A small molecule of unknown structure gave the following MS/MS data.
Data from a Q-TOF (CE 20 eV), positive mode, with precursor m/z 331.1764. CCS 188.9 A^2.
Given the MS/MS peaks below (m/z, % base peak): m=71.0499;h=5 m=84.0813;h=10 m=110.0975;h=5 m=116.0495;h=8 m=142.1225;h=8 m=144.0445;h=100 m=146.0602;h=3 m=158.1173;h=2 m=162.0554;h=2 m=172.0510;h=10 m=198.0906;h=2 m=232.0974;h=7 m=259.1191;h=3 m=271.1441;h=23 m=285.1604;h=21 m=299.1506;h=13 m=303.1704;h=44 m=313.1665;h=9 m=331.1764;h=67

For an [M+H]+ ion, the uncharged species has mass 331.1764 - 1.0073 = 330.1691 Da.
Entry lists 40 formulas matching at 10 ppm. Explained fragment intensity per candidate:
C17H22N4O3 -0.2 ppm, 96%
C10H22N10OS -2.3 ppm, 55%
C17H25ClF2N2 +5.1 ppm, 57%
C17H25ClF2N2 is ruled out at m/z 299.1506, a fragment that C17H22N4O3 explains as C16H19N4O2+.
Looks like C17H22N4O3 is the answer: fragments fit, -0.2 ppm, RDBE 9.
Annotated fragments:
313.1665 C17H21N4O2+, loss of water (H2O)
299.1506 C16H19N4O2+, loss of methanol (CH4O)
172.0510 C9H6N3O+, loss of C8H17NO2
144.0445 C9H6NO+, loss of C8H17N3O2
84.0813 C5H10N+, loss of C12H13N3O3
Portions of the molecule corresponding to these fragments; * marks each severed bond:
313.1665 *C(COC)CN(CC(*)(C)C)C(=O)c1cccc(-n2ccnn2)c1
299.1506 *CC1CN(C(=O)c2cccc(-n3ccnn3)c2)CC(C)(C)O1
172.0510 *C(=O)c1cccc(-n2ccnn2)c1
On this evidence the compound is 6-(methoxymethyl)-2,2-dimethyl-4-[3-(1H-1,2,3-triazol-1-yl)benzoyl]morpholine (C17H22N4O3), SMILES COCC1CN(C(=O)c2cccc(-n3ccnn3)c2)CC(C)(C)O1.
